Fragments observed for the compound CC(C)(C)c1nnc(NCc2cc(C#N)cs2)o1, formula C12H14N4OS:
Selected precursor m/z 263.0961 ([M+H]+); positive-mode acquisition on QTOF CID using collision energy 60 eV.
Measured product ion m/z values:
# LOW ABUNDANCE
68.980	95.991
# LESS ABUNDANT
78.034	81.988 [C4H2S+]	94.995 [C5H3S+]
# ABUNDANT
122.006 [C6H4NS+]
CCS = 166.8
